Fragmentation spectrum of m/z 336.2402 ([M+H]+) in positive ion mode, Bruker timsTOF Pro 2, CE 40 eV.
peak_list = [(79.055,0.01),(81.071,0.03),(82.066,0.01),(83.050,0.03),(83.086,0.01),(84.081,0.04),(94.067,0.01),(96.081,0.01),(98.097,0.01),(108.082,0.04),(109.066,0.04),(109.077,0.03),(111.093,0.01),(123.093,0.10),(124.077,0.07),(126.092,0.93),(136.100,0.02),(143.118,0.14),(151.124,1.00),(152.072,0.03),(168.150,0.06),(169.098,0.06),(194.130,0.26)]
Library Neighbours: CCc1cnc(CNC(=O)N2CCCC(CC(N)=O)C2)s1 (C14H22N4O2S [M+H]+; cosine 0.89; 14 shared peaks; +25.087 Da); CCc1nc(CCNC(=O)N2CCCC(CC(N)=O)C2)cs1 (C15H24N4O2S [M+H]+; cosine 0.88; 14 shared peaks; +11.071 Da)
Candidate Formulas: C17H29N5O2 (+2.4 ppm), C16H34ClN3O2 (-3.1 ppm), C12H30ClN9 (+4.9 ppm); 11 CHNOPSFCl formulas within 10 ppm
Formula: C17H29N5O2
Smiles: Cc1nn(C)c(C)c1CC(C)NC(=O)N1CCCC(CC(N)=O)C1
